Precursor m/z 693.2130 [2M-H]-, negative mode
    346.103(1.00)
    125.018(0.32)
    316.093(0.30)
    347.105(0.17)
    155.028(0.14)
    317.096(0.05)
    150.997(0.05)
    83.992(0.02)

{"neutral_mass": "347.1104", "formula": "C17H18FN3O2S", "fragments": "346.103 C17H17FN3O2S-; 316.093 C16H15FN3OS-; 125.018 C5H5N2S-", "groups": "urea, benzene ring, thiazole, aryl fluoride", "smiles": "O=C(NCC1(c2cccc(F)c2)CC1)Nc1nc2c(s1)COCC2", "instrument": "Bruker timsTOF Pro 2", "collision_energy": "20/40/60 eV combined", "ccs": "248.1"}
